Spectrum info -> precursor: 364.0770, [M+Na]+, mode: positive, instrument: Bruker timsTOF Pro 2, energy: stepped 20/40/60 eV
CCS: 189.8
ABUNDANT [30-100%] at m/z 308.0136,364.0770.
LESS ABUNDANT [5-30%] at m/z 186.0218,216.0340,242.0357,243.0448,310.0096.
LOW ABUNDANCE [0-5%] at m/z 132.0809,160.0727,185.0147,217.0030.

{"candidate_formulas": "C14H19N3O3S2 (+2.9 ppm), C19H13F2NO3 (+4.2 ppm), C13H18F3NO4S (-9.0 ppm), C12H21Cl2N3O4 (-9.2 ppm); 81 CHNOPSFCl formulas within 10 ppm", "formula": "C14H19N3O3S2", "precursor_ion": "C14H19N3NaO3S2+", "fragments": "308.0136 C10H11N3NaO3S2+, 242.0357 C10H9N3NaOS+", "name": "N-[2-(2-methylpropane-2-sulfonyl)ethyl]-3-(thiophen-2-yl)-1H-pyrazole-5-carboxamide", "smiles": "CC(C)(C)S(=O)(=O)CCNC(=O)c1cc(-c2cccs2)n[nH]1"}
